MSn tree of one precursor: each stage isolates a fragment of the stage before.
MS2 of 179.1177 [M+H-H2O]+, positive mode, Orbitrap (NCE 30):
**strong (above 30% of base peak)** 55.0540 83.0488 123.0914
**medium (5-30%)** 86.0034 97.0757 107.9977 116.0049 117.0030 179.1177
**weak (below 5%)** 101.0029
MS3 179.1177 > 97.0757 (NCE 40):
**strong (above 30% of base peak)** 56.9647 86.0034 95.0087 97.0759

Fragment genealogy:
C10H15N2O+ -(C5H6O)-> C5H9N2+
Predicted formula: C10H16N2O2. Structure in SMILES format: Cc1cc(C)n(C(C)C(C)C(=O)O)n1.
